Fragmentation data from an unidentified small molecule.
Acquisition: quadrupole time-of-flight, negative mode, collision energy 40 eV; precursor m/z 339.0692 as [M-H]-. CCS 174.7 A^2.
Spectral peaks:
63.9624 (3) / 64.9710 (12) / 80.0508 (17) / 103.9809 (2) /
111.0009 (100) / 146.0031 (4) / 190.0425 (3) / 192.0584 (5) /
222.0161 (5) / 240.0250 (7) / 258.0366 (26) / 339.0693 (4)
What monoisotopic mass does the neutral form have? 340.0761
Which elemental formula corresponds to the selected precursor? C14H16ClN4O2S-
List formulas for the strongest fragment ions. 258.0366 C11H13ClNO2S-, 240.0250 C11H11ClNOS-, 111.0009 C6H4Cl-, 80.0508 C5H6N-, 64.9710 HO2S-
Fragment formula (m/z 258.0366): C11H13ClNO2S-
Fragment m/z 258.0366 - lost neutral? C3H3N3
Composition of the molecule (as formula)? C14H17ClN4O2S
DBE: 8
Identify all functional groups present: sulfonamide; benzene ring; aryl chloride
Inferred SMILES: CC1CC1C(NS(=O)(=O)c1cnnn1C)c1ccc(Cl)cc1
